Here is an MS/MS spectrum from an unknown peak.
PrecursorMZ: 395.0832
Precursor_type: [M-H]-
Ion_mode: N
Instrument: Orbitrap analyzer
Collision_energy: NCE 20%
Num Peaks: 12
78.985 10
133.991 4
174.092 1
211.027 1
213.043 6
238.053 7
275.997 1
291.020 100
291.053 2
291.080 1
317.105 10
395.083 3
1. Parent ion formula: C18H20ClN2O4S-
2. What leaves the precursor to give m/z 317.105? CH2O2S
3. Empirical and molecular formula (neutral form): C18H21ClN2O4S
4. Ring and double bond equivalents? 9
5. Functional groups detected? amide, methoxy, sulfonamide, benzene ring, aryl chloride
6. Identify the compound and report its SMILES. COc1ccc(NC(=O)CN(CCc2ccccc2)S(C)(=O)=O)cc1Cl
